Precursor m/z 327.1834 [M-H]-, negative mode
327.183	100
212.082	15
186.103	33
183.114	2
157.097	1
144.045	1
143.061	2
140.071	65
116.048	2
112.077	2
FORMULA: C18H24N4O2
PRECURSOR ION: C18H23N4O2-
SMILES: CC(NC(=O)NC1CCCCC1O)c1ccccc1-n1cccn1
NAME: 3-(2-hydroxycyclohexyl)-1-{1-[2-(1H-pyrazol-1-yl)phenyl]ethyl}urea
INSTRUMENT: Bruker timsTOF Pro 2
COLLISION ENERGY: 20 eV
CCS: 183.9
